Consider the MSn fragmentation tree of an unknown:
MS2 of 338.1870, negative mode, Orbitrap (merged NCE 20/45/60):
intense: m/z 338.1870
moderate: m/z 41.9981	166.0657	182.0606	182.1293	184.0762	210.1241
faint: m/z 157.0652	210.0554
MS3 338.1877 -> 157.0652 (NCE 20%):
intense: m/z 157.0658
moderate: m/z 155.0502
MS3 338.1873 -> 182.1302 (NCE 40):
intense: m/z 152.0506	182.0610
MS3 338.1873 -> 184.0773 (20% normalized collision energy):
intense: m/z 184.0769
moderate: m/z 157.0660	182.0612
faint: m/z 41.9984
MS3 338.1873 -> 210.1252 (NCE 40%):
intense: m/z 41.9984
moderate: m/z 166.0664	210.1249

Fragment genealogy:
C20H24N3O2- -(C9H15N3O)-> C11H9O-
C20H24N3O2- -(C11H8O)-> C9H16N3O-
C20H24N3O2- -(C8H14N2O)-> C12H10NO-
C20H24N3O2- -(C10H8)-> C10H16N3O2-
Q: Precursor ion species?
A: [M-H]-
Q: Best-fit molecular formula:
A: C20H25N3O2
Q: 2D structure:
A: CN1CCC(CNC(=O)CNC(=O)c2ccc3ccccc3c2)CC1
